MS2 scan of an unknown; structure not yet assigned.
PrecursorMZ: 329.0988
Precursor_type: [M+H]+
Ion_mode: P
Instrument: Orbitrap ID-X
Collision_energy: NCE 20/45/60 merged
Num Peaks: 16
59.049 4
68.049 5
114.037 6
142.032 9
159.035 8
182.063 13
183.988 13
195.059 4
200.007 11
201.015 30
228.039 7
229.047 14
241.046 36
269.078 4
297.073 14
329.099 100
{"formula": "C14H20N2O3S2", "smiles": "O=C(OC)C(CC)Sc1nc2c(c(=O)n1CC)SC(C)C2"}
